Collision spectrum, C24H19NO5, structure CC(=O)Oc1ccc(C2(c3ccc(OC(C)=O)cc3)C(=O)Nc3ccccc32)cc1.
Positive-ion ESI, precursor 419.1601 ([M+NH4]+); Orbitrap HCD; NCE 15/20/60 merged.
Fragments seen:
196.0757 (174)
224.0705 (1000)
266.0807 (187)
402.1333 (149)
